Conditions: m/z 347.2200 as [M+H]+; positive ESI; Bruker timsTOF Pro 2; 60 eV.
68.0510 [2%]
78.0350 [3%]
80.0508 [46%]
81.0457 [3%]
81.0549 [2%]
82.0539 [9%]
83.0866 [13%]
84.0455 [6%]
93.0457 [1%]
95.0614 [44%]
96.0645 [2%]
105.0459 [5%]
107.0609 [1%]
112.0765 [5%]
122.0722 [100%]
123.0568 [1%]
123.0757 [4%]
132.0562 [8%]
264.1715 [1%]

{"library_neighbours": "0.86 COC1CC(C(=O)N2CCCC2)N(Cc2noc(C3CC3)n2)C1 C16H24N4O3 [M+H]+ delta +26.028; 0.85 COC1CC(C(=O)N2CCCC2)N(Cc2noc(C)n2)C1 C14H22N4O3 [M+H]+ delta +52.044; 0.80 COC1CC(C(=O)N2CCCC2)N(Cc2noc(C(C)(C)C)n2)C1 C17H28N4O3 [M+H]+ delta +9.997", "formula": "C17H26N6O2", "fragments": "122.0722 C6H8N3+; 95.0614 C5H7N2+; 83.0866 C6H11+; 82.0539 C4H6N2+; 80.0508 C5H6N+", "smiles": "COC1CC(c2nncn2C)N(Cc2noc(C3CCCCC3)n2)C1"}
